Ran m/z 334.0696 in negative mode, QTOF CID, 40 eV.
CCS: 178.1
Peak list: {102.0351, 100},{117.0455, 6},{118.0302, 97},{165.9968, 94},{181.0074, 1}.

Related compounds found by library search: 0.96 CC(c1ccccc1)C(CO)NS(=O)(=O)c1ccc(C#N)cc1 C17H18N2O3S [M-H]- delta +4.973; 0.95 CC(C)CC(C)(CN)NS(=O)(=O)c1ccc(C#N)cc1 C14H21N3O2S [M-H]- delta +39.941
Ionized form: [M-H]-
From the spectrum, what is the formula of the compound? C15H17N3O2S2
Fragment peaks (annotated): 165.9968 C7H4NO2S-, 102.0351 C7H4N-
Proposed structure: CN(C)C(CNS(=O)(=O)c1ccc(C#N)cc1)c1cccs1
Proposed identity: 4-cyano-N-[2-(dimethylamino)-2-(thiophen-2-yl)ethyl]benzene-1-sulfonamide
